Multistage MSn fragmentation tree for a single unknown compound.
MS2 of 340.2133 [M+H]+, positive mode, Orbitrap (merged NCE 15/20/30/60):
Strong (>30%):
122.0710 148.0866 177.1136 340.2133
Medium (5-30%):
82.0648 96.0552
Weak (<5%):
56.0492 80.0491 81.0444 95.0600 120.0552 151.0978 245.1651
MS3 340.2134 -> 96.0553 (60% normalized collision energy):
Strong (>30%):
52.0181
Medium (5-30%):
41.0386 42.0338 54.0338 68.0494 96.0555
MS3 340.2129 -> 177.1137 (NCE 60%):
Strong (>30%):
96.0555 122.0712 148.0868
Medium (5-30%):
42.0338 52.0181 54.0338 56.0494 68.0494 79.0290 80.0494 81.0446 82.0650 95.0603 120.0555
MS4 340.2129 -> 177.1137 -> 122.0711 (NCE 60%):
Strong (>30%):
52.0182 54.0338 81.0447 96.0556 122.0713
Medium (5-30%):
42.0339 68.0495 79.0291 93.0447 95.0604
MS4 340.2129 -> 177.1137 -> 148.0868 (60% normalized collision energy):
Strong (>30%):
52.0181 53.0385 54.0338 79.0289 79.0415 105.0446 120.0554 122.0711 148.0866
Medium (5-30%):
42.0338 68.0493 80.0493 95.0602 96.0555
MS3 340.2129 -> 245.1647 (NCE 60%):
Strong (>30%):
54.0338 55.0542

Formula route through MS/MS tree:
C19H26N5O+ -(C15H20N2O)-> C4H6N3+
C19H26N5O+ -(C10H13NO)-> C9H13N4+ -(C3H5N)-> C6H8N3+
C19H26N5O+ -(C10H13NO)-> C9H13N4+ -(CH3N)-> C8H10N3+
C19H26N5O+ -(C4H5N3)-> C15H21N2O+
Formula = C19H25N5O
Smiles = Cc1cc(C)c(NC(=O)CN2CCN(c3cccnn3)CC2)c(C)c1
